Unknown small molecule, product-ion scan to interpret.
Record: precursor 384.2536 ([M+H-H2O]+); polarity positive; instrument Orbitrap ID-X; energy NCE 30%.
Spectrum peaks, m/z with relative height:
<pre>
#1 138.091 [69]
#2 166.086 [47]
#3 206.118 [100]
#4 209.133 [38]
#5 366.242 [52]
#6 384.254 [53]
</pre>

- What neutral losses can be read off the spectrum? H2O (water) to 366.242
- Neutral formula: C24H35NO4
- Identity: Aspochalasin D
- Inferred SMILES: C1(=O)C=CC(O)C(O)CCC(C)=CC2C=C(C)C(C)C3C(CC(C)C)NC(=O)C123
